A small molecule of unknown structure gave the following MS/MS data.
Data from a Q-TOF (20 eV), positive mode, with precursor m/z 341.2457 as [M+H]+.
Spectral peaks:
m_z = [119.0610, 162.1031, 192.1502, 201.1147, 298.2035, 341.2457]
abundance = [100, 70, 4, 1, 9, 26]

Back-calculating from [M+H]+, 341.2457 - 1.0073 yields a neutral mass of 340.2384 Da.
Q: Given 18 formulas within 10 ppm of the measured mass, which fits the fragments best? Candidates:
C16H29FN6O -0.8 ppm, 94%
C19H28N6 +2.6 ppm, 99%
C15H33FN2O5 +3.2 ppm, 5%
C16H32N6S -7.3 ppm, 94%
Going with C19H28N6 here - most fragments fit it, +2.6 ppm off, RDBE 9.
The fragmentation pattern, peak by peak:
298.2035 C17H24N5+, loss of C2H5N
192.1502 C11H18N3+, loss of C8H11N3
162.1031 C9H12N3+, loss of C10H17N3
119.0610 C7H7N2+, loss of C12H22N4
Bond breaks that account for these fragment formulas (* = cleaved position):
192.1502 *CC1CCCN(C)C1c1ccnn1C
162.1031 *CN(C)Cc1cc(C#N)n(C)c1
119.0610 *Cc1cc(C#N)n(C)c1
Annotation: CN(Cc1cc(C#N)n(C)c1)CC1CCCN(C)C1c1ccnn1C, C19H28N6
